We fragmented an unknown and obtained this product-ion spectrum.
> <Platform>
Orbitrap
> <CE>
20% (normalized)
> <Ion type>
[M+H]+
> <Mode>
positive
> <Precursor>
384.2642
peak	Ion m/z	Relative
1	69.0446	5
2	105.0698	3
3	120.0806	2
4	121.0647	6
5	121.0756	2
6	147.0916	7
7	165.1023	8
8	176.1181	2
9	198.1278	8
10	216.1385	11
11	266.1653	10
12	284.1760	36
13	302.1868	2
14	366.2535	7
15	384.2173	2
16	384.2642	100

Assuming [M+H]+, what neutral mass results? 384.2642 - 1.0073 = 383.2569 Da.
Considering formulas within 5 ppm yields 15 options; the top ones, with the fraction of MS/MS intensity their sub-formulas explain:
C13H31F2N9O2 +0.1 ppm, 72%
C23H33N3O2 -0.9 ppm, 100%
C14H35FN7O2P -1.2 ppm, 72%
C16H30FN9O +3.1 ppm, 91%
Only C23H33N3O2 explains m/z 302.1868, assigning it to C17H24N3O2+; C16H30FN9O does not.
The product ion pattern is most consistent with C23H33N3O2 (mass error -0.9 ppm, RDBE 9).
Major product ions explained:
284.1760 C17H22N3O+, loss of C6H12O
266.1653 C17H20N3+, loss of C6H14O2
216.1385 C14H18NO+, loss of C9H16N2O
198.1278 C14H16N+, loss of C9H18N2O2
165.1023 C9H13N2O+, loss of C14H21NO
Cleaved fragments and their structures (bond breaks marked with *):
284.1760 *Cc1ccccc1CNC1CC(Cn2cccn2)CC1O
266.1653 *Cc1ccccc1CNC1CC(Cn2cccn2)CC1*
216.1385 *NCc1ccccc1COC1CCCCC1
165.1023 *C1CC(Cn2cccn2)CC1O
All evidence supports C23H33N3O2 with the connectivity C1CCCC(OCc2ccccc2CNC2CC(Cn3cccn3)CC2O)C1.
